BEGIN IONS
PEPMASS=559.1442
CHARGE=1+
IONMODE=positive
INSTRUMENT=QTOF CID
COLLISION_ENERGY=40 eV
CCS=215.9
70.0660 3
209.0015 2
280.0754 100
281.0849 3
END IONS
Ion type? [2M+H]+. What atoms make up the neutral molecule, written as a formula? C12H13N3O3S. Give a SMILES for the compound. O=S(=O)(c1cccc(-c2nnco2)c1)N1CCCC1.
